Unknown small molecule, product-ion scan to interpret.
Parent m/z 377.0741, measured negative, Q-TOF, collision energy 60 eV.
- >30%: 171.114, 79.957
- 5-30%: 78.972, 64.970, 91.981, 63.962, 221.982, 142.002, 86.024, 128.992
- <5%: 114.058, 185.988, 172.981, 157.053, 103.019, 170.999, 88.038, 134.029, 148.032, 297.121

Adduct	[M-H]-
Formula	C15H20ClFN2O4S
Smiles	CN(CC(=O)O)C1CCN(S(=O)(=O)Cc2ccc(F)c(Cl)c2)CC1
